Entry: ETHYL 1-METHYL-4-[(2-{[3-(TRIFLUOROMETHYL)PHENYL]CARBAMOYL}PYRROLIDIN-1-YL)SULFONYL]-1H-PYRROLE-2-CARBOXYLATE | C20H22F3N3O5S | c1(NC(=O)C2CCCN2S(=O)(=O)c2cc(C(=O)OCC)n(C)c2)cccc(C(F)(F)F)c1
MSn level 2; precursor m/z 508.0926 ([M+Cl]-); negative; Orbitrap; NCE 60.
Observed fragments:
- medium (5-30%): 216.0341 152.0719
- strong (above 30% of base peak): 124.0404 160.0381
